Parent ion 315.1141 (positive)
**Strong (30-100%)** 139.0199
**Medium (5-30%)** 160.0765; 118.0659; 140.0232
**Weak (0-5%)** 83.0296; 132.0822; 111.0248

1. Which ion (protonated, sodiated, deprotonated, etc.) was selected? [M+H]+
2. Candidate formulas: C17H15FN2O3 (+0.5 ppm), C9H16F6N2O3 (+1.0 ppm), C19H19ClO2 (-1.7 ppm), C17H18ClF3 (+6.1 ppm); 54 CHNOPSFCl formulas within 10 ppm
3. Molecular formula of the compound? C17H15FN2O3
4. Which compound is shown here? 2-fluoro-4-hydroxy-N-[(2-oxo-1,2,3,4-tetrahydroquinolin-4-yl)methyl]benzamide
5. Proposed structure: O=C1CC(CNC(=O)c2ccc(O)cc2F)c2ccccc2N1
6. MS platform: Bruker timsTOF Pro 2
7. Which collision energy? 40 eV
8. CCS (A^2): 170.6
